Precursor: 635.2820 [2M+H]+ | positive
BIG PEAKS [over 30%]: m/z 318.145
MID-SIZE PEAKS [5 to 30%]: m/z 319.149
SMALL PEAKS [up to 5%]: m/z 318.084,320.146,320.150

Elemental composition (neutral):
C16H19N3O4
MS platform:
Bruker timsTOF Pro 2
CE:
20 eV
CCS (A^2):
286.8
